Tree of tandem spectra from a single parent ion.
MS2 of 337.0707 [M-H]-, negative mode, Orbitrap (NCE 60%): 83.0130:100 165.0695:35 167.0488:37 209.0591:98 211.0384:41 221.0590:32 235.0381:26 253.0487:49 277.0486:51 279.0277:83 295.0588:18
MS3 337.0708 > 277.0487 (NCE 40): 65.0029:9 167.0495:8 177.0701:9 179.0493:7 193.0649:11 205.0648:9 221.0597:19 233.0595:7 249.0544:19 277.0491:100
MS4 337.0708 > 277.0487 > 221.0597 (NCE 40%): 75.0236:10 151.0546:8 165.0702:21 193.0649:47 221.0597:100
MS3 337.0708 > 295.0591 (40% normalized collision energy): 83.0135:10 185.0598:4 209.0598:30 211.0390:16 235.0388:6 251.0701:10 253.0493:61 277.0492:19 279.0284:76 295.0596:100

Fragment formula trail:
C19H13O6- -(C2H4O2)-> C17H9O4- -(C2O2)-> C15H9O2-
C19H13O6- -(C2H2O)-> C17H11O5-
Elemental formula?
C19H14O6
What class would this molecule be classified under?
Neoflavones
Putative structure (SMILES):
CC(=O)c1c(O)c(C(C)=O)c2oc(=O)cc(-c3ccccc3)c2c1O
